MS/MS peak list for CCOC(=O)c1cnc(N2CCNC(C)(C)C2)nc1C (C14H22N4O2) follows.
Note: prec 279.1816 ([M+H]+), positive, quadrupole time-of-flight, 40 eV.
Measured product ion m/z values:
S (30-100%) at m/z 162.0669,180.0774,234.1245.
M (5-30%) at m/z 134.0722,178.0622,208.1092,216.1137.
W (0-5%) at m/z 123.0924,154.0621,166.0616,188.1191,262.1554.
Collision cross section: 172.5
